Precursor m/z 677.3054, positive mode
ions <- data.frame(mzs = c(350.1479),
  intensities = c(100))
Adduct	[2M+Na]+
Formula	C18H21N3O3
Instrument	Bruker timsTOF Pro 2
Collision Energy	20 eV
Ccs	257.6
